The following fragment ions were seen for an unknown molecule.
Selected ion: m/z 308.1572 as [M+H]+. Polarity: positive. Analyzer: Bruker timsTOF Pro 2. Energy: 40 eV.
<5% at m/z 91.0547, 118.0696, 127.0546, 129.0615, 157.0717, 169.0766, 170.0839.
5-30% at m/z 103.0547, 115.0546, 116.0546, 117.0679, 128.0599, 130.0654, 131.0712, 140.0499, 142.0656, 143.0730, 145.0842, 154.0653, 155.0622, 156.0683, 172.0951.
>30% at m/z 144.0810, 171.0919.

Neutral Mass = 307.1496
Precursor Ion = C16H20F2N3O+
Fragments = 171.0919 C11H11N2+, 156.0683 C10H8N2+, 154.0653 C11H8N+, 144.0810 C10H10N+, 143.0730 C10H9N+, 142.0656 C10H8N+, 130.0654 C9H8N+, 115.0546 C9H7+
Formula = C16H19F2N3O
Rdbe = 8
Groups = alcohol, tertiary amine, benzene ring, pyrrolidine, pyrazole
Name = 3-(difluoromethyl)-1-{[2-(1-methyl-1H-pyrazol-5-yl)phenyl]methyl}pyrrolidin-3-ol
Smiles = Cn1nccc1-c1ccccc1CN1CCC(O)(C(F)F)C1
